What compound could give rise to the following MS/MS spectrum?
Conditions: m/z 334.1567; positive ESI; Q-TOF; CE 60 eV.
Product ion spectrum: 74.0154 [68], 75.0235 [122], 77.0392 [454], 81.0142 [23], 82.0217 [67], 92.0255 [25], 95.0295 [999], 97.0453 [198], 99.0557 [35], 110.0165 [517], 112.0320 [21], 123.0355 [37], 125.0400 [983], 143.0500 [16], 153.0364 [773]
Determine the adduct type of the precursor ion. [M+H]+. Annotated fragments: 153.0364 C8H6FO2+, 125.0400 C7H6FO+, 97.0453 C6H6F+, 95.0295 C6H4F+, 75.0235 C6H3+. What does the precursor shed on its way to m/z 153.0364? C9H15N3O. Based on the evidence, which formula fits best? C17H20FN3O3. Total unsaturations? 9. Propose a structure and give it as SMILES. COc1cc(C(=O)NC2CCC(Cc3nnc(C)o3)C2)ccc1F.
